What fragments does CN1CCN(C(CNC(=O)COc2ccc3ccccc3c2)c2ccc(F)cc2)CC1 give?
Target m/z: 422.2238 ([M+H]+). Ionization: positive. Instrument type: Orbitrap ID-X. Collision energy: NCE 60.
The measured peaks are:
+, up to 5%	99.092 / 115.054 / 148.056
++, 5 to 30%	58.065 / 103.054 / 109.045 / 118.065 / 128.062 / 135.048 / 135.060 / 136.056 / 136.068 / 138.071 / 145.065 / 155.060
+++, over 30%	101.107 / 123.060 / 129.070 / 150.071 / 157.065
